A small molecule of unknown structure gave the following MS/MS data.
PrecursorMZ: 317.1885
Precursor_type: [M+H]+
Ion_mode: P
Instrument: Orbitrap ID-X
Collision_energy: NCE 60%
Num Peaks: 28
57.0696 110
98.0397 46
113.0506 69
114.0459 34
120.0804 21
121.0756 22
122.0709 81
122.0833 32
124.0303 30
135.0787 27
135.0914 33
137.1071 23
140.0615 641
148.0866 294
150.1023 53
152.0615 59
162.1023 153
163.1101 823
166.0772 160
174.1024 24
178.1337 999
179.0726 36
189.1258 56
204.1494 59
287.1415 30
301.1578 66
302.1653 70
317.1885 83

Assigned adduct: [M+H]+. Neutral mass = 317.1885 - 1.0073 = 316.1812 Da.
Accurate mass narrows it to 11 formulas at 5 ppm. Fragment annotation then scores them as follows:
C16H21FN6 +0.2 ppm, 96%
C8H25FN8O2S +2.2 ppm, 60%
C13H22F2N6O -3.5 ppm, 97%
Tie-break: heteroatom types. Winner C16H21FN6 (+0.2 ppm, RDBE 9); runner-up C13H22F2N6O needs more element kinds.
Consistent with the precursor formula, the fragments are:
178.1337 C10H16N3+, loss of C6H6FN3
166.0772 C8H9FN3+, loss of C8H13N3
162.1023 C9H12N3+, loss of C7H10FN3
148.0866 C8H10N3+, loss of C8H12FN3
140.0615 C6H7FN3+, loss of C10H15N3
122.0709 C6H8N3+, loss of C10H14FN3
57.0696 C4H9+, loss of C12H13FN6; butyl cation
All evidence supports C16H21FN6 with the connectivity CC(C)(C)c1ccc(N2CCN(c3ncc(F)cn3)CC2)nn1.
